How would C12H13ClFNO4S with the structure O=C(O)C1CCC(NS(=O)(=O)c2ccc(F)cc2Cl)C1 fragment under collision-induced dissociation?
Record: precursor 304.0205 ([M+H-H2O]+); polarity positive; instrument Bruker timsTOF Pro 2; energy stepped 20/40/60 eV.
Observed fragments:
74.0155 38
108.9843 294
116.9906 160
128.9906 999
144.9857 373
156.9966 253
192.9526 906
304.0205 522
